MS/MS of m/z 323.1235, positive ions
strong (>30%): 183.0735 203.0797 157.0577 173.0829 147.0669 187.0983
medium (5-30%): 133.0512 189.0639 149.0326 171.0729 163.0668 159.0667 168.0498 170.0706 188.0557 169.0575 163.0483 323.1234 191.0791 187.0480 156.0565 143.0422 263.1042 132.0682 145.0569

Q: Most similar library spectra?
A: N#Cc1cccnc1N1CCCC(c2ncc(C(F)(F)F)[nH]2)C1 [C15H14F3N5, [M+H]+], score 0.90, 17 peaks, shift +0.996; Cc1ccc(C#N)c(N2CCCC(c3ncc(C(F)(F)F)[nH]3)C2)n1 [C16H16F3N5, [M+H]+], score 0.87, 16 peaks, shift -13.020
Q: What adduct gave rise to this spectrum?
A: [M+H]+
Q: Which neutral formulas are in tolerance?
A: C14H13F3N6 (+2.6 ppm), C16H19FN2O2S (+3.4 ppm), C10H20Cl2N8 (-8.0 ppm); 61 CHNOPSFCl formulas within 10 ppm
Q: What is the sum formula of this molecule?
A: C14H13F3N6
Q: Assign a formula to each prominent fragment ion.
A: 203.0797 C9H10F3N2+, 183.0735 C9H9F2N2+, 173.0829 C9H9N4+, 157.0577 C7H7F2N2+, 147.0669 C7H7N4+
Q: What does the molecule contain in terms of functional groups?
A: nitrile; piperidine; imidazole; trifluoromethyl
Q: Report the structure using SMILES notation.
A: N#Cc1nccnc1N1CCCC(c2ncc(C(F)(F)F)[nH]2)C1
Q: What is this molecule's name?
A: 3-{3-[5-(trifluoromethyl)-1H-imidazol-2-yl]piperidin-1-yl}pyrazine-2-carbonitrile
Q: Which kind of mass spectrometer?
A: Bruker timsTOF Pro 2
Q: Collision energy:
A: 40 eV
Q: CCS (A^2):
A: 167.3
